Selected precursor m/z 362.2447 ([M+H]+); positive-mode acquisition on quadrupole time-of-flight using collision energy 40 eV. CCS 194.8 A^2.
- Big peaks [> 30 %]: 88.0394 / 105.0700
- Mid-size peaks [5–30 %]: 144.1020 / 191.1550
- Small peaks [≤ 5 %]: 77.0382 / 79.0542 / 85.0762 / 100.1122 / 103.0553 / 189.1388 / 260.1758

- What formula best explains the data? C20H31N3O3
- Main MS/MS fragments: 191.1550 C12H19N2+; 144.1020 C7H14NO2+; 105.0700 C8H9+; 100.1122 C6H14N+; 88.0394 C3H6NO2+
- Functional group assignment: carboxylic acid, amide, tertiary amine, benzene ring, piperazine
- Structure, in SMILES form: CCC(C)N(CC(=O)O)CC(=O)N1CCN(Cc2ccccc2C)CC1
- What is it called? 2-[(butan-2-yl)(2-{4-[(2-methylphenyl)methyl]piperazin-1-yl}-2-oxoethyl)amino]acetic acid
